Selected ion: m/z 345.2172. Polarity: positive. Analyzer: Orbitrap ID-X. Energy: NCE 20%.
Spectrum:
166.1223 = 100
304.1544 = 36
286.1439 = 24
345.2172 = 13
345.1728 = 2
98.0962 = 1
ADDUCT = [M+H]+
CANDIDATE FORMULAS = C20H28N2O3 (-0.2 ppm), C18H30F2N2S (+0.4 ppm), C12H30ClFN6O2 (-1.0 ppm), C20H31ClF2 (+4.9 ppm); 15 CHNOPSFCl formulas within 5 ppm
FORMULA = C20H28N2O3
PRECURSOR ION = C20H29N2O3+
FRAGMENTS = 286.1439 C17H20NO3+; 166.1223 C10H16NO+
GROUPS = amide; benzene ring; piperidine
SMILES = CC(C)NC(=O)c1ccc(OCC2CCCN(C(=O)C3CC3)C2)cc1
NAME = 4-[(1-CYCLOPROPANECARBONYLPIPERIDIN-3-YL)METHOXY]-N-(PROPAN-2-YL)BENZAMIDE
